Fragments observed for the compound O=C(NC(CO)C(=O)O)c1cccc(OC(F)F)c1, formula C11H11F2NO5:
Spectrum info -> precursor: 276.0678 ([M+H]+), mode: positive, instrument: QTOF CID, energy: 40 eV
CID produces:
weak [below 5%]: [92.0271]
medium [5-30%]: [75.0231	115.0358]
strong [above 30% of base peak]: [95.0293	143.0308	171.0259]
Ion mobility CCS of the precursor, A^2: 158.0
